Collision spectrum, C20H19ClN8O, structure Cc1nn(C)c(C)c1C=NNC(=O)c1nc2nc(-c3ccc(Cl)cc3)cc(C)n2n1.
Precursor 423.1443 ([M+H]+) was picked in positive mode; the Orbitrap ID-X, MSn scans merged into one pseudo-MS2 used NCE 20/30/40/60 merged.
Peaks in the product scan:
small, ≤ 5 %: 111.0915 [C6H11N2+] 179.0927 [C8H11N4O+] 208.0742 [C12H8N4+] 221.0475
medium, 5–30 %: 56.0494 67.0290 109.0508 136.0868 [C7H10N3+] 163.0056 168.0681 203.0369 288.0644 [C13H11ClN5O+] 289.0484 423.1443 [C20H20ClN8O+]
large, > 30 %: 245.0586 [C12H10ClN4+]
